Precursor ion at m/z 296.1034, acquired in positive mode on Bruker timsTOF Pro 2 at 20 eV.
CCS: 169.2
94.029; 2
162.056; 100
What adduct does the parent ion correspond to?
[M+H]+
Possible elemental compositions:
C16H13N3O3 (+1.5 ppm), C8H14F5N3O3 (+2.0 ppm), C14H15F2N3S (+2.2 ppm), C16H13F4N (-7.8 ppm), C12H19ClFNO4 (-8.6 ppm); 36 CHNOPSFCl formulas within 10 ppm
Give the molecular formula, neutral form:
C16H13N3O3
Fragment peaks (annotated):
162.056 C9H8NO2+
Can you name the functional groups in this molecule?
nitrile, pyridine, furan
Enter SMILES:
Cc1ccn(Cc2nc(-c3ccco3)oc2C)c(=O)c1C#N
Putative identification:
1-{[2-(furan-2-yl)-5-methyl-1,3-oxazol-4-yl]methyl}-4-methyl-2-oxo-1,2-dihydropyridine-3-carbonitrile
